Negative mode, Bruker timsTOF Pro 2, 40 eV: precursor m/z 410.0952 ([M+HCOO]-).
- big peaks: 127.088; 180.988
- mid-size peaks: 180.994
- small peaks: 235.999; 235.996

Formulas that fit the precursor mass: C17H20ClN3O2S (+1.4 ppm), C8H16F4N7O3P (-5.0 ppm), C9H16ClF4N7O2 (-5.5 ppm), C10H20ClF3N5O2P (-6.9 ppm), C10H19N7O4S2 (+8.2 ppm); 117 CHNOPSFCl formulas within 10 ppm
Which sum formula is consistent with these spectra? C17H20ClN3O2S
Which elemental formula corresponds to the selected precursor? C18H21ClN3O4S-
Give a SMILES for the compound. Cc1c(CNC(=O)N2CCC(CC(N)=O)C2)sc2ccc(Cl)cc12
